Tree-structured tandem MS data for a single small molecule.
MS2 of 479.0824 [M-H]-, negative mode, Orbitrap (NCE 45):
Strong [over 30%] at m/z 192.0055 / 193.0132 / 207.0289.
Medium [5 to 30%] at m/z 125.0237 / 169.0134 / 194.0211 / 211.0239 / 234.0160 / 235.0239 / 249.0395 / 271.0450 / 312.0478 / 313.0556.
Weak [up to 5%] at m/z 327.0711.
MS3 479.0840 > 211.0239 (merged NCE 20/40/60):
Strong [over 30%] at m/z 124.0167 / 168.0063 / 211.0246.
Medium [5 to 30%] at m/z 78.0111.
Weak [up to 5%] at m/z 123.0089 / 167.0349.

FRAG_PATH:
C21H19O13- -(C12H12O7)-> C9H7O6-
- Which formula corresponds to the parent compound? C21H20O13
- Which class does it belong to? Benzene and substituted derivatives
- Annotated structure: O1C(COC(=O)c2cc(O)c(O)c(O)c2)C(O)C(O)C2OC(=O)c3cc(O)c(OC)c(O)c3C12
- Compound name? 11-o-Galloylbergenin
